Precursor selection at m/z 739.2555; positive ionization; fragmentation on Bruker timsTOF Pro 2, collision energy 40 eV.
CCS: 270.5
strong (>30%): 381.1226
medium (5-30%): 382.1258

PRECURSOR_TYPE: [2M+Na]+
Write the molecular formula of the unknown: C19H19FN2O4
Assign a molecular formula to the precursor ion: C38H38F2N4NaO8+
What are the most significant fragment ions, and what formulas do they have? 381.1226 C19H19FN2NaO4+
